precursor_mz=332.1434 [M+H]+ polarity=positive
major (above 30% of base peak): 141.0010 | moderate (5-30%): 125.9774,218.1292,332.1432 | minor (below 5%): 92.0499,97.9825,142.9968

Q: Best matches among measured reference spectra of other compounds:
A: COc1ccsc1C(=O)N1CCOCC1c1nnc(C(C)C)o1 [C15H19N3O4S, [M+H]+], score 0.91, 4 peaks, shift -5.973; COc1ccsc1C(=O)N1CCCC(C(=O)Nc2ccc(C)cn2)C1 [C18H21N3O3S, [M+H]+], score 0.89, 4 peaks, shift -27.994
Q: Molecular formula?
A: C17H21N3O2S
Q: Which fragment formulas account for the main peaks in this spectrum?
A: 218.1292 C12H16N3O+; 141.0010 C6H5O2S+
Q: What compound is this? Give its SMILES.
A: c1ccncc1CN(CC1CCNC1)C(=O)c1sccc1OC
Q: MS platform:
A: Bruker timsTOF Pro 2
Q: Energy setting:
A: 20/40/60 eV combined
Q: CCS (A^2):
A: 178.1
